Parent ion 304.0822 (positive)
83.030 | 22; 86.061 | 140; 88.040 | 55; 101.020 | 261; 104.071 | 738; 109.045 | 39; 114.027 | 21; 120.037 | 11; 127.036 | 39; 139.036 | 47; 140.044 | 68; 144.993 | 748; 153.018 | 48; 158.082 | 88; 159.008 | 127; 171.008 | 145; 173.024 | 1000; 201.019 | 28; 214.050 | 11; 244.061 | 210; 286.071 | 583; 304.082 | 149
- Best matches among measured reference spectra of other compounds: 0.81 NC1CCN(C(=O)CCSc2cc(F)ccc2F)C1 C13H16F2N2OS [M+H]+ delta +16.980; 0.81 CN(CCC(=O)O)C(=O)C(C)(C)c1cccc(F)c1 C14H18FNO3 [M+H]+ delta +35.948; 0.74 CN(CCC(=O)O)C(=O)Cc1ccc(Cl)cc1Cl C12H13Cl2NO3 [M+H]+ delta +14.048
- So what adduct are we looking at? [M+H]+
- Neutral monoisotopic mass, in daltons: 303.0741
- Formula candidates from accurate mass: C13H15F2NO3S (+2.8 ppm), C11H12F3N5S (-5.4 ppm), C12H18Cl2F3N (-6.3 ppm); 47 CHNOPSFCl formulas within 10 ppm
- Which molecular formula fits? C13H15F2NO3S
- Precursor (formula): C13H16F2NO3S+
- Peak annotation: 286.071 C13H14F2NO2S+, 244.061 C11H12F2NOS+, 158.082 C7H12NO3+, 109.045 C7H6F+, 104.071 C4H10NO2+, 88.040 C3H6NO2+, 86.061 C4H8NO+
- Any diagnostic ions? 109.045 = fluorobenzyl
- Annotation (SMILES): CN(CCC(=O)O)C(=O)CCSc1cc(F)ccc1F
- Instrument: Bruker timsTOF Pro 2
- Energy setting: 20/40/60 eV combined
- CCS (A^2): 161.5
